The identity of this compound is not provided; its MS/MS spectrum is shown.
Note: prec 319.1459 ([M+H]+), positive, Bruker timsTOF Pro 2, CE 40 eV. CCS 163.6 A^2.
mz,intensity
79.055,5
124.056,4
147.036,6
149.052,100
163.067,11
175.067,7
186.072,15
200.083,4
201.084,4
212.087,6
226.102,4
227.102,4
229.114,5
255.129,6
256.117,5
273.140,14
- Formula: C17H19FN2O3
- Structure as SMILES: N#Cc1c(F)cccc1N1CCC(C2CCC(C(=O)O)O2)CC1
